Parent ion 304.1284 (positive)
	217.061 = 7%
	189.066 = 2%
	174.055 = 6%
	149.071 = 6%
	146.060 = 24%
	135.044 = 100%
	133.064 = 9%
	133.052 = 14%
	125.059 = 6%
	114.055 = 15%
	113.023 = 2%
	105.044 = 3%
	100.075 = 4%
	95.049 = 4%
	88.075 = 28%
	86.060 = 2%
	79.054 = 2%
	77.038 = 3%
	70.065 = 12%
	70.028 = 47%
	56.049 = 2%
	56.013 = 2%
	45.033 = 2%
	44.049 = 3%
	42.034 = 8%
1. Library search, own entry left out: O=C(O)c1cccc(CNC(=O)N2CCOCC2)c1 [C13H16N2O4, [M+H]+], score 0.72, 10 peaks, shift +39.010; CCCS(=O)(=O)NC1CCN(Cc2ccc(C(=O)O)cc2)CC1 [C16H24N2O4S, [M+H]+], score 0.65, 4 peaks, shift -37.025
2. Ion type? [M+H]+
3. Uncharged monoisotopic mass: 303.1219
4. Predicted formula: C15H17N3O4
5. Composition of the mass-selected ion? C15H18N3O4+
6. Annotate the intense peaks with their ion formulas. 114.055 C5H8NO2+, 88.075 C4H10NO+, 70.065 C4H8N+, 70.028 C3H4NO+, 42.034 C2H4N+
7. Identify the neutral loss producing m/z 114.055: C10H10N2O2
8. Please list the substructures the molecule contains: amide; methoxy; benzene ring; morpholine
9. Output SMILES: COc1ccc(-c2nnc(CC(=O)N3CCOCC3)o2)cc1
10. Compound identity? 2-[5-(4-METHOXYPHENYL)-1,3,4-OXADIAZOL-2-YL]-1-(MORPHOLIN-4-YL)ETHAN-1-ONE
11. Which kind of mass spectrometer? Orbitrap ID-X
12. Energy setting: 60% (normalized)
